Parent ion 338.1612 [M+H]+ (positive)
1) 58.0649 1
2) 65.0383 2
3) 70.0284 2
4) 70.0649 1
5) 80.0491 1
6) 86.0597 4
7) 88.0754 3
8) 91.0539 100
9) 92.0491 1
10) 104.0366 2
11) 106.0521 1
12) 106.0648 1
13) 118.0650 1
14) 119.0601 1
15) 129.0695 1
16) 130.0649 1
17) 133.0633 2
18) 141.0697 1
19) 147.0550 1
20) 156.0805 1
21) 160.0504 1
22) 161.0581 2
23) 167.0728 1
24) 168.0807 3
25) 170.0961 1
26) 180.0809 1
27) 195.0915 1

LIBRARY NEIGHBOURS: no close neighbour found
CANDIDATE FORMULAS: C18H19N5O2 (+0.1 ppm), C9H21FN9O2P (-0.2 ppm), C14H24FNO7 (+0.7 ppm); 19 CHNOPSFCl formulas within 5 ppm
FORMULA: C18H19N5O2
FRAGMENTS: 91.0539 C7H7+, 86.0597 C4H8NO+
SMILES: O=C(c1nnn(Cc2ccccc2)c1-n1cccc1)N1CCOCC1
INSTRUMENT: Orbitrap ID-X
COLLISION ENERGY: 60% (normalized)
